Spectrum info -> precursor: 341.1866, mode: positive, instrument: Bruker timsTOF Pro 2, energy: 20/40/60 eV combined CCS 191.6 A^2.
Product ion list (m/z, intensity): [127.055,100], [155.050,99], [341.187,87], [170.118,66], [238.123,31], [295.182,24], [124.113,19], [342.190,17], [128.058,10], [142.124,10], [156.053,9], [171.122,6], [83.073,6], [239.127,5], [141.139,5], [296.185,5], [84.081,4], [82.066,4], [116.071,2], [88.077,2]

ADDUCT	[M+H]+
NEUTRAL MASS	340.1787
PRECURSOR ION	C20H25N2O3+
FRAGMENTS	295.182 C19H23N2O+, 238.123 C16H16NO+, 170.118 C9H16NO2+, 155.050 C11H7O+, 127.055 C10H7+
NEUTRAL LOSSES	CH2O2 (formic acid (or H2O + CO)) to 295.182
FORMULA	C20H24N2O3
RDBE	10
SMILES	CCC(C(=O)O)N1CCCC(NC(=O)c2ccc3ccccc3c2)C1
